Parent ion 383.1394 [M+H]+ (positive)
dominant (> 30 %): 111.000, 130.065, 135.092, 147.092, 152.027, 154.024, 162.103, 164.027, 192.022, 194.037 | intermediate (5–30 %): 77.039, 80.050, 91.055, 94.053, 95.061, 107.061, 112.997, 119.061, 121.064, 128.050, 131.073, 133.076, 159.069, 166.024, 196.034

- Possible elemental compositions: C12H25ClF2N2O7 (+0.8 ppm), C13H24Cl2F4N4 (+1.9 ppm), C14H16F2N8O3 (+2.0 ppm), C19H19ClN6O (+3.2 ppm), C13H21ClF6N4 (-9.9 ppm); 132 CHNOPSFCl formulas within 10 ppm
- Formula: C19H19ClN6O
- Rings/DBs: 13
- Functional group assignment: amide, benzene ring, imidazole, aryl chloride
- Enter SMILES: Cc1c(C(=O)N2CCc3c(ncn3C3CC3)C2)nnn1-c1cccc(Cl)c1
- Instrument: Bruker timsTOF Pro 2
- Energy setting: 60 eV
- CCS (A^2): 201.4
